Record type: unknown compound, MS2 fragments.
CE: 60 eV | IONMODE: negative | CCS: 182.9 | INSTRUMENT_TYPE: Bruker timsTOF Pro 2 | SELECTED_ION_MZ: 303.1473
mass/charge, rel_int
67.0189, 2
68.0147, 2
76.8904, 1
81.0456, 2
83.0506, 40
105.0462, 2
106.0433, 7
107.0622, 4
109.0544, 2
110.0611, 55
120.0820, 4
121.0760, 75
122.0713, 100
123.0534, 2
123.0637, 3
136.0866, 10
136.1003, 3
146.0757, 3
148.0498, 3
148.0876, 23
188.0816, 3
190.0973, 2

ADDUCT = [M-H]-
FRAGMENTS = 148.0876 C8H10N3-, 136.1003 C8H12N2-, 121.0760 C7H9N2-, 120.0820 C8H10N-, 110.0611 C6H8NO-, 107.0622 C6H7N2-, 106.0433 C5H4N3-, 83.0506 C5H7O-
FORMULA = C15H20N4O3
RDBE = 8
GROUPS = carboxylic acid, amide, piperazine, pyrimidine
SMILES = C1(C(=O)N2CCN(c3cc(C)nc(C)n3)CC2)CC1C(=O)O
NAME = 2-[4-(2,6-dimethylpyrimidin-4-yl)piperazine-1-carbonyl]cyclopropane-1-carboxylic acid
